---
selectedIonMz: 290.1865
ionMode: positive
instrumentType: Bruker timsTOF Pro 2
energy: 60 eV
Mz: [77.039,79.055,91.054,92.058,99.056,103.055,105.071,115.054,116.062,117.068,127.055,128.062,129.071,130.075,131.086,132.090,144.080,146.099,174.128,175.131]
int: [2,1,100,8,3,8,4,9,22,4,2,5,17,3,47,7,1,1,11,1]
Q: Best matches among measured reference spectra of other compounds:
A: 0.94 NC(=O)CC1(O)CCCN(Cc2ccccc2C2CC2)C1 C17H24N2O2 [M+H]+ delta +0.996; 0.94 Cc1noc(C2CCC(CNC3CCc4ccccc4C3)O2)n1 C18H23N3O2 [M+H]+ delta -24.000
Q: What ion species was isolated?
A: [M+H]+
Q: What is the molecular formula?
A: C16H23N3O2
Q: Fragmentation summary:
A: 174.128 C12H16N+; 131.086 C10H11+; 129.071 C10H9+; 128.062 C10H8+; 116.062 C9H8+; 115.054 C9H7+; 103.055 C8H7+; 91.054 C7H7+
Q: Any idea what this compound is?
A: 3-ethyl-1-[2-(3-phenylpyrrolidin-1-yl)propanoyl]urea
Q: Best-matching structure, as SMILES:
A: CCNC(=O)NC(=O)C(C)N1CCC(c2ccccc2)C1
